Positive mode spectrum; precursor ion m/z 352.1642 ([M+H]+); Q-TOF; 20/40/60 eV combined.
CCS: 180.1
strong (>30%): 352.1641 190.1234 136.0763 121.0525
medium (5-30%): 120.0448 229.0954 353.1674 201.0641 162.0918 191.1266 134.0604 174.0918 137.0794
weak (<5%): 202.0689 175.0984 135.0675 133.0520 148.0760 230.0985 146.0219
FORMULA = C18H20F3N3O
SMILES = COc1ccccc1N1CCC(Nc2cc(C(F)(F)F)ccn2)CC1
